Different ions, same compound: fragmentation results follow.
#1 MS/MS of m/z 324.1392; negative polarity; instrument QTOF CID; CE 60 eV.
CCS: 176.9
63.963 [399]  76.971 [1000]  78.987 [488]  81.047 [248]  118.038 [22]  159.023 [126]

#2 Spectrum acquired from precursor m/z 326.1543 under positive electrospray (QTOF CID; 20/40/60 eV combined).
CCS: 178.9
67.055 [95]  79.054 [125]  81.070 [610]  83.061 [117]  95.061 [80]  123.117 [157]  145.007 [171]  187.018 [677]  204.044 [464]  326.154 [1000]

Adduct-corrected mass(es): 325.1465 from 324.1392 as [M-H]-; 325.1470 from 326.1543 as [M+H]+.
Molecular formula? C15H23N3O3S
Main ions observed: from the [M-H]- precursor, 159.023 C5H7N2O2S-; 81.047 C4H5N2-; 78.987 CH3O2S-; 76.971 CHO2S-; 63.963 O2S-
Molecular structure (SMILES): CC(NC(=O)CS(=O)(=O)c1nccn1C)C1CC2CCC1C2
